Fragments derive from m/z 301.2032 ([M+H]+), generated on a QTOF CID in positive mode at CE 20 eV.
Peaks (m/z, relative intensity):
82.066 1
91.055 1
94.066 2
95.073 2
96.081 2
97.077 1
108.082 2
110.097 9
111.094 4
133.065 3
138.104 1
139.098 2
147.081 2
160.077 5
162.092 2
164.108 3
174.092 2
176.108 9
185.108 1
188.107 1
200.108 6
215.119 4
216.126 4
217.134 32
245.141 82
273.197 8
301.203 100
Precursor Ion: C17H25N4O+
Fragments: 245.141 C13H17N4O+, 176.108 C11H14NO+, 160.077 C10H10NO+
Neutral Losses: C4H8 (butene) to 245.141
Formula: C17H24N4O
Rdbe: 8
Smiles: n1nc(CN2Cc3ccccc3OCC2C)cn1C(C)(C)C
